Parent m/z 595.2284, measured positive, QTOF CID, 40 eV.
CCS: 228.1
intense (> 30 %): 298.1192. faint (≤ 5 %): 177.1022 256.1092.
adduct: [2M+H]+
formula: C16H15N3O3
fragments: 298.1192 C16H16N3O3+
groups: amide; lactam; benzene ring; pyridine
smiles: O=C(Nc1ccc(N2CCCC2=O)cc1)c1ccc(O)nc1
name: 6-hydroxy-N-[4-(2-oxopyrrolidin-1-yl)phenyl]pyridine-3-carboxamide
